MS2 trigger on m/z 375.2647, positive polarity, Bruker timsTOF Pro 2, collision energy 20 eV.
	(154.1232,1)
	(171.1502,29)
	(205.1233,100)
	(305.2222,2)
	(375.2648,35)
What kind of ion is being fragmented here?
[M+H]+
MONOISOTOPIC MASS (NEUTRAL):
374.2569
Which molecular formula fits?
C22H34N2O3
Fragment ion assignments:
205.1233 C13H17O2+; 171.1502 C9H19N2O+
Degree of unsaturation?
7
Compound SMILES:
CC(C)C(=O)N1CCC(NC(=O)c2cc(C(C)C)cc(C(C)C)c2O)CC1
